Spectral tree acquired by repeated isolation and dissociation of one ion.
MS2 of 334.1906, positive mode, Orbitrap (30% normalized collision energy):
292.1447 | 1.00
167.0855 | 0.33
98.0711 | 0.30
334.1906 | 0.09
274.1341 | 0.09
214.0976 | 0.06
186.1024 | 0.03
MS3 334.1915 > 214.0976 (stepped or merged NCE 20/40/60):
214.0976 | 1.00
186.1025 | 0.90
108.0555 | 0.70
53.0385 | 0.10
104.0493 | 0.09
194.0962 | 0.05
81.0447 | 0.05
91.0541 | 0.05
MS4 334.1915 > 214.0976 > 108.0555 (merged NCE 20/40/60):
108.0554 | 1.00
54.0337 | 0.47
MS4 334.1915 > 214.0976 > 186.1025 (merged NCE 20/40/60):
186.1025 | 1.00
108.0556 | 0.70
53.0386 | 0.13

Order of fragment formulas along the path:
C21H24N3O+ -(C9H12)-> C12H12N3O+ -(C7H6O)-> C5H6N3+
C21H24N3O+ -(C9H12)-> C12H12N3O+ -(CO)-> C11H12N3+
Which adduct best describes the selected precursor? [M+H]+. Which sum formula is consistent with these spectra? C21H23N3O. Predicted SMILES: Cc1cc(NC(=O)C(c2ccccc2)c2ccccc2)n(C(C)C)n1.
